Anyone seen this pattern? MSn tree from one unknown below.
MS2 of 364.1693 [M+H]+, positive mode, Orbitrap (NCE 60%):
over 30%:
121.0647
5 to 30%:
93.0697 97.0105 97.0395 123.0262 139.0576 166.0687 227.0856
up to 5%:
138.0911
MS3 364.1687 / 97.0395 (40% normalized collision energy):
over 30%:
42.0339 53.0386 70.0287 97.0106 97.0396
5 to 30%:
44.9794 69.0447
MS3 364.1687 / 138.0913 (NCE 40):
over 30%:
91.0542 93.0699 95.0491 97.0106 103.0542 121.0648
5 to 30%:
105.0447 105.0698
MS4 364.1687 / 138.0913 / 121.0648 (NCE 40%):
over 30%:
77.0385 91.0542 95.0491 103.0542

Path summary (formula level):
C18H26N3O3S+, minus C14H21NO2S gives C4H5N2O+
C18H26N3O3S+, minus C10H14N2O2S gives C8H12NO+, minus H3N gives C8H9O+
formula: C18H25N3O3S
smiles: O=C(CCCCC1SCC2NC(=O)NC21)NCCc1ccc(O)cc1
name: Biotinyl tyramide
